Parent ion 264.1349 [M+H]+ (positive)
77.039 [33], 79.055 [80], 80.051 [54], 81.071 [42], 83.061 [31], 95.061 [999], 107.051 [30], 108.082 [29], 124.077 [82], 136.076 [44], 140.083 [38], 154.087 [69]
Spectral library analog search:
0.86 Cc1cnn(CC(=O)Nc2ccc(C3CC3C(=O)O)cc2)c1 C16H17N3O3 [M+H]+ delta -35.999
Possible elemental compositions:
C13H17N3O3 (+2.4 ppm), C11H19F2N3S (+3.2 ppm), C7H18N7O2P (+6.3 ppm), C13H17F4N (-7.9 ppm), C13H20ClF2N (+9.1 ppm); 11 CHNOPSFCl formulas within 10 ppm
So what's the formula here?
C13H17N3O3
The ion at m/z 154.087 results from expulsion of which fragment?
C5H6N2O
What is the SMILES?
Cc1cnn(CC(=O)N2C3CCC2C(C(=O)O)C3)c1
Which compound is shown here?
7-[2-(4-methyl-1H-pyrazol-1-yl)acetyl]-7-azabicyclo[2.2.1]heptane-2-carboxylic acid
Instrument:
Bruker timsTOF Pro 2
Which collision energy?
40 eV
CCS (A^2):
156.9
